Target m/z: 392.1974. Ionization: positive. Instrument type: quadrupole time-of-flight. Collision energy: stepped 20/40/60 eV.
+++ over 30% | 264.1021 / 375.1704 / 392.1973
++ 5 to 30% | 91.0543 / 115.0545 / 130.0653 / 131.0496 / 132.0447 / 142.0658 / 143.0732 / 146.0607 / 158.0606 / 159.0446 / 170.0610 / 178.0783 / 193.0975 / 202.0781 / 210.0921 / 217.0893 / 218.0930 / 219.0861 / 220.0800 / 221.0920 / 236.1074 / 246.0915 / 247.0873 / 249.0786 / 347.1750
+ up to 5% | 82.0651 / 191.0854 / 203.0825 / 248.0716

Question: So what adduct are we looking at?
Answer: [M+H]+
Question: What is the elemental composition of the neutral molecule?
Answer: C23H25N3O3
Question: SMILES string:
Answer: NC(=O)C1CCN(Cc2cccc(NC(=O)C3=Cc4ccccc4OC3)c2)CC1
